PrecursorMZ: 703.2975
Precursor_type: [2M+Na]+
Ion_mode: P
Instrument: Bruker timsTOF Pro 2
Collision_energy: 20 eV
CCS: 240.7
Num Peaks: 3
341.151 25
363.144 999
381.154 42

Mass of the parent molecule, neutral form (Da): 340.1535
Give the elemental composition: C18H20N4O3
Determine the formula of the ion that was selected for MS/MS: C36H40N8NaO6+
Annotated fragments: 363.144 C18H20N4NaO3+
